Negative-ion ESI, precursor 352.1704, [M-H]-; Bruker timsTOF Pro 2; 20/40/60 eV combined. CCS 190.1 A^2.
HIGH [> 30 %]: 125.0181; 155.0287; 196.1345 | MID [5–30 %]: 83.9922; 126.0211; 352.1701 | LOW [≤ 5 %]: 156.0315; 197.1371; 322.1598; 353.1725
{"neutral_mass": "353.1773", "candidate_formulas": "C17H27N3O3S (+1.0 ppm), C18H20FN7 (+3.6 ppm), C16H32ClNO3S (-4.2 ppm); 42 CHNOPSFCl formulas within 10 ppm", "formula": "C17H27N3O3S", "fragments": "196.1345 C11H18NO2-, 155.0287 C6H7N2OS-, 125.0181 C5H5N2S-", "smiles": "CC1CC(C)(C)CC(CO)(NC(=O)Nc2nc3c(s2)COCC3)C1"}
